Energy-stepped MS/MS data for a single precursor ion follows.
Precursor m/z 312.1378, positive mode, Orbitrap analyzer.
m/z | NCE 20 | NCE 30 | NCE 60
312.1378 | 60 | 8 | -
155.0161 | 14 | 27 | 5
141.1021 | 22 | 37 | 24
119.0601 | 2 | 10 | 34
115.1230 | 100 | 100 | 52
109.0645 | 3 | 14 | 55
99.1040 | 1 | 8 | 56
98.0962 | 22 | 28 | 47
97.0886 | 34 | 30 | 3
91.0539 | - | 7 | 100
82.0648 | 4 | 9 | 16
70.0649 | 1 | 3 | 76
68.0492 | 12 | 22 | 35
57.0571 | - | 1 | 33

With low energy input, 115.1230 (C6H15N2+) is the prominent product ion; with high energy input, 91.0539 (C7H7+) is.
1. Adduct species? [M+H]+
2. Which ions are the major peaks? 155.0161 C7H7O2S+; 141.1021 C7H13N2O+; 115.1230 C6H15N2+; 99.1040 C6H13N+; 98.0962 C6H12N+; 97.0886 C6H11N+; 91.0539 C7H7+; 82.0648 C5H8N+
3. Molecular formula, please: C14H21N3O3S
4. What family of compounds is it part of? Benzenesulfonamides
5. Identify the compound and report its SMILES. Cc1ccc(S(=O)(=O)NC(=O)NN2CCCCCC2)cc1
6. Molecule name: tolazamide
